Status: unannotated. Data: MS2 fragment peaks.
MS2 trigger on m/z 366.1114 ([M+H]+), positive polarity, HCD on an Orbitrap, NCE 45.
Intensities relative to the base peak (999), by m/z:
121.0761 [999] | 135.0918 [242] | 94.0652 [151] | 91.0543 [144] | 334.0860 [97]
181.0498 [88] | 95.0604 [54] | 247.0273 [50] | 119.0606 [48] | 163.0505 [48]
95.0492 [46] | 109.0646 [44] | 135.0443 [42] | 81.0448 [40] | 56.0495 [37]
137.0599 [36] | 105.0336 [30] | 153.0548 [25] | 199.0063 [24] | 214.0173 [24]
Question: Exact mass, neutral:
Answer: 365.1045
Question: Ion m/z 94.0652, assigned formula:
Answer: C6H8N+
Question: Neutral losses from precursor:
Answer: CH4O (methanol) to 334.0860
Question: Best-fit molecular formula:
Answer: C16H19N3O5S
Question: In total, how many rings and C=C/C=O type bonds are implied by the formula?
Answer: 9
Question: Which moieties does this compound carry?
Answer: ester; methoxy; sulfonamide; benzene ring; pyrazole
Question: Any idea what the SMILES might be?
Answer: COC(=O)c1ccc(OC)c(S(=O)(=O)NC2CCn3nccc3C2)c1
